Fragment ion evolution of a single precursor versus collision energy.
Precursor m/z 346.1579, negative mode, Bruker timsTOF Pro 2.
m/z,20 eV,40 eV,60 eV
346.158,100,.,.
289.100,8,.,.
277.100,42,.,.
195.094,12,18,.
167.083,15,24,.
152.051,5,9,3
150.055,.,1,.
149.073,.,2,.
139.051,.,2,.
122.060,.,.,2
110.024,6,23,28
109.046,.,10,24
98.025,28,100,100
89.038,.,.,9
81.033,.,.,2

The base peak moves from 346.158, C18H21FN3O3-, at the lowest energy to 98.025, C4H4NO2-, at the highest.
Adduct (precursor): [M-H]-. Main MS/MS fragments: 277.100 C14H14FN2O3-, 195.094 C10H12FN2O-, 167.083 C8H11N2O2-, 110.024 C5H4NO2-, 109.046 C7H6F-, 98.025 C4H4NO2-. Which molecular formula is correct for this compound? C18H22FN3O3. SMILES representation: Cc1ccc(C(=O)NCCNC(=O)C2CC(=O)N(C3CC3)C2)cc1F.
